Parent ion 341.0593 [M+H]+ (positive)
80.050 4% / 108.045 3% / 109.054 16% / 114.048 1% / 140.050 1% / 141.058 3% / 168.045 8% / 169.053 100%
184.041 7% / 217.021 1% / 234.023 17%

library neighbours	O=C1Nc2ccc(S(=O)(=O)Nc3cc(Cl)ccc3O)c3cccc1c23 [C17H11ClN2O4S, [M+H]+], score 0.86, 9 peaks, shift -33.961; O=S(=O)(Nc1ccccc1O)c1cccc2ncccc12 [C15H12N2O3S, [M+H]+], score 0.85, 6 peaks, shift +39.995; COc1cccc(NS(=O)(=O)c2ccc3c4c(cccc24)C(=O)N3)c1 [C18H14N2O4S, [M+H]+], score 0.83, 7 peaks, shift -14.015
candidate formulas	C10H17F4O4PS (-0.3 ppm), C7H16ClF3N6S2 (+0.5 ppm), C17H12N2O4S (+0.7 ppm), C11H18Cl2N4O2S (-2.1 ppm); 121 CHNOPSFCl formulas within 10 ppm
formula	C17H12N2O4S
fragments	234.023 C11H8NO3S+, 168.045 C11H6NO+, 109.054 C6H7NO+, 80.050 C5H6N+
smiles	O=C1Nc2ccc(S(=O)(=O)Nc3ccccc3O)c3cccc1c23
instrument	Bruker timsTOF Pro 2
collision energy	40 eV
ccs	174.9
